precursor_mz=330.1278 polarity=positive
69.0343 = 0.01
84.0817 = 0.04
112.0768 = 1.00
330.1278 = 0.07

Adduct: [M+H]+
Neutral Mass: 329.1198
Formula: C17H19N3O2S
Precursor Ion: C17H20N3O2S+
Fragments: 112.0768 C6H10NO+; 84.0817 C5H10N+
Smiles: c1(C)c(-c2ccccc2)[nH]c(SCCN2CCCC2=O)nc1=O
Instrument: Bruker timsTOF Pro 2
Collision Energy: stepped 20/40/60 eV
Ccs: 174.9
